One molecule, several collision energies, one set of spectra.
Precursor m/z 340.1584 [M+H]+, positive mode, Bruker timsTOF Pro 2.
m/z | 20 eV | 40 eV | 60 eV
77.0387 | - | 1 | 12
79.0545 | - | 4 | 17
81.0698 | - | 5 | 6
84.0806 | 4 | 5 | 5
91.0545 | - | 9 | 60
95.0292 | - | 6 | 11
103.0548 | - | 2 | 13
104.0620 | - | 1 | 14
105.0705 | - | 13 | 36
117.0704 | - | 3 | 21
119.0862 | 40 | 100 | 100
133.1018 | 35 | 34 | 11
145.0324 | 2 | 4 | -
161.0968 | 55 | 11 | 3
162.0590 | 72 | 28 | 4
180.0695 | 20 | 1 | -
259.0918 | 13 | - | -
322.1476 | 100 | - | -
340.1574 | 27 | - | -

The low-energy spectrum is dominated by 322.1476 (C17H24NO3S+), the high-energy spectrum by 119.0862 (C9H11+).
{"formula": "C17H25NO4S", "smiles": "CCc1ccc(CCC(=O)NCC2(O)CCS(=O)(=O)CC2)cc1"}
